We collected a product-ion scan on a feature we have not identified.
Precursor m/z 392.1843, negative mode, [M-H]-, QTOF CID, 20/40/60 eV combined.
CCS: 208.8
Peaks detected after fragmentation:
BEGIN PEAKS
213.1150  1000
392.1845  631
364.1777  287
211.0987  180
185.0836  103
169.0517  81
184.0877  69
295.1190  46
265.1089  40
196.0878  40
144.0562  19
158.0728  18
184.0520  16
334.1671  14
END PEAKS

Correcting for [M-H]-, the parent compound comes out at 392.1843 + 1.0073 = 393.1916 Da.
Elemental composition C20H23N7O2 (+0.6 ppm, RDBE 13), picked from 76 formulas within 10 ppm.
Explaining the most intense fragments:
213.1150 C12H13N4-, loss of C8H9N3O2
211.0987 C12H11N4-, loss of C8H11N3O2
196.0878 C12H10N3-, loss of C8H12N4O2
185.0836 C10H9N4-, loss of C10H13N3O2
184.0877 C11H10N3-, loss of C9H12N4O2
169.0517 C9H5N4-, loss of C11H17N3O2
Taken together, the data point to CC1(Cn2cc(C(=O)N3CCCC3c3nc(-c4ccccc4)n[nH]3)nn2)COC1 (C20H23N7O2).
